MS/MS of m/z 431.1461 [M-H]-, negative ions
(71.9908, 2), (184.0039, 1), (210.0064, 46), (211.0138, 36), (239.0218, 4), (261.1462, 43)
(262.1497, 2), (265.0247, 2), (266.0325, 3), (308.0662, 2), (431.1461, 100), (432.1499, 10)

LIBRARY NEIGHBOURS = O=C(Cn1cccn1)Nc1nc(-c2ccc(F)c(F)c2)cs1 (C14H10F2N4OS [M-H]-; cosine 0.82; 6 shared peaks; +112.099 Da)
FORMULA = C20H22F2N6OS
PRECURSOR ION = C20H21F2N6OS-
FRAGMENTS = 211.0138 C9H5F2N2S-; 210.0064 C9H4F2N2S-
NAME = N-[4-(3,4-difluorophenyl)-1,3-thiazol-2-yl]-2-[4-(1-methyl-1H-imidazol-2-yl)piperazin-1-yl]propanamide
SMILES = CC(C(=O)Nc1nc(-c2ccc(F)c(F)c2)cs1)N1CCN(c2nccn2C)CC1
INSTRUMENT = Bruker timsTOF Pro 2
COLLISION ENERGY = 40 eV
CCS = 209.9
